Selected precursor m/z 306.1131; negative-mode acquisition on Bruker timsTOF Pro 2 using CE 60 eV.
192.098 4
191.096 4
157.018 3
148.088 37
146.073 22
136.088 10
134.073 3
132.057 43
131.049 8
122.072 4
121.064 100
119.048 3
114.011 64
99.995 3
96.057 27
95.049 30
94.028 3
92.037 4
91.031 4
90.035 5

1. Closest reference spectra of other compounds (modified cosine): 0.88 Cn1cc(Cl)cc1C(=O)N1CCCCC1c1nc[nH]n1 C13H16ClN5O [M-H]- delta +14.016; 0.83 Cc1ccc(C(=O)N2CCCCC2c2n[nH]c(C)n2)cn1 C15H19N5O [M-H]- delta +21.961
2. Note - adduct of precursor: [M-H]-
3. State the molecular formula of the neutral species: C14H18ClN5O
4. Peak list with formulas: 148.088 C8H10N3-, 132.057 C7H6N3-, 114.011 C5H5ClN-
5. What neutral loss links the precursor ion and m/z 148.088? C6H7ClN2O
6. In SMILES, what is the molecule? Cc1nc(C2CCCCN2C(=O)c2cc(Cl)cn2C)n[nH]1
